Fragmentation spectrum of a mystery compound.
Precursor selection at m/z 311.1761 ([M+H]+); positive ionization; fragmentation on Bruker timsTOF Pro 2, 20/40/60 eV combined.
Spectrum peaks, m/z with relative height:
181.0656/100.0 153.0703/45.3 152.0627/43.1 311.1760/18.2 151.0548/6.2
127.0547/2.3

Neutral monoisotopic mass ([M+H]+): 311.1761 - 1.0073 = 310.1688 Da
With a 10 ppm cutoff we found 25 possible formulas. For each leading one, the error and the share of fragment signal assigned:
C11H24ClFN6O +1.3 ppm, 51%
C10H24FN6O2P +1.9 ppm, 54%
C19H22N2O2 +2.2 ppm, 100%
C14H23ClN6 +5.0 ppm, 51%
C12H19FN8O +7.2 ppm, 74%
Best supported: C19H22N2O2, mass error +2.2 ppm, RDBE 10.
Interpreting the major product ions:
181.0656 C13H9O+, loss of C6H14N2O
153.0703 C12H9+, loss of C7H14N2O2
152.0627 C12H8+, loss of C7H15N2O2
151.0548 C12H7+, loss of C7H16N2O2
The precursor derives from (3S,4S)-1-{[1,1'-biphenyl]-2-carbonyl}-4-(dimethylamino)pyrrolidin-3-ol (C19H22N2O2), SMILES CN(C)C1CN(C(=O)c2ccccc2-c2ccccc2)CC1O.
